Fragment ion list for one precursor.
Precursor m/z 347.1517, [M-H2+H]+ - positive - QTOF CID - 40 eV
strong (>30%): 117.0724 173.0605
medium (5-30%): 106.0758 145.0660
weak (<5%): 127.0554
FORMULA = C20H20N4O2
SMILES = Cc1cc(NC(=O)CC2OCCc3ccccc32)n(-c2ccccn2)n1
NAME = 2-(3,4-dihydro-1H-2-benzopyran-1-yl)-N-[3-methyl-1-(pyridin-2-yl)-1H-pyrazol-5-yl]acetamide
